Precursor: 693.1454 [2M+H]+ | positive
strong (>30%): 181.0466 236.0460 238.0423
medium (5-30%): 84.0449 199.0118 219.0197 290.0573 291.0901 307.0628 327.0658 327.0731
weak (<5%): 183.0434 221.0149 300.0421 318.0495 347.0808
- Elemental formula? C15H14ClF3N2O2
- Major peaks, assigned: 199.0118 C10H6ClF2+, 84.0449 C4H6NO+
- Report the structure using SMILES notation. O=C1CC(C(=O)NC2(c3cc(C(F)(F)F)ccc3Cl)CC2)CN1
- Instrument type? Bruker timsTOF Pro 2
- CE: 60 eV
- CCS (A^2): 234.2
